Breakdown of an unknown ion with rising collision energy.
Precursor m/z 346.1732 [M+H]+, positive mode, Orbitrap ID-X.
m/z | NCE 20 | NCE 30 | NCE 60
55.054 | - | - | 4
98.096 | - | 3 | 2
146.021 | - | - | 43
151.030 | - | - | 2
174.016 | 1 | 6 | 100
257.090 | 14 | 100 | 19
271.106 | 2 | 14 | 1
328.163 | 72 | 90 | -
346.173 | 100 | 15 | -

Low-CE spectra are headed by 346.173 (C16H23F3N3O2+); high-CE spectra are headed by 174.016 (C7H3F3NO+).
{"fragments": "328.163 C16H21F3N3O+, 271.106 C13H14F3N2O+, 257.090 C12H12F3N2O+, 174.016 C7H3F3NO+, 146.021 C6H3F3N+", "formula": "C16H22F3N3O2", "smiles": "CC1CN(C(=O)c2ccncc2C(F)(F)F)CCN1CC(C)(C)O", "name": "2-methyl-1-{2-methyl-4-[3-(trifluoromethyl)pyridine-4-carbonyl]piperazin-1-yl}propan-2-ol"}
